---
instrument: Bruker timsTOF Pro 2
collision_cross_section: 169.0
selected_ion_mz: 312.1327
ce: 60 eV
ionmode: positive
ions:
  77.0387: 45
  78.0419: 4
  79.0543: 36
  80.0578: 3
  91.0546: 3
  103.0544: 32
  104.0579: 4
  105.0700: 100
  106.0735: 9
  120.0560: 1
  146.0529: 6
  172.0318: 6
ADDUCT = [M+H]+
FORMULA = C15H16F3N3O
SMILES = CC(CC(=O)Nc1cn(C)nc1C(F)(F)F)c1ccccc1
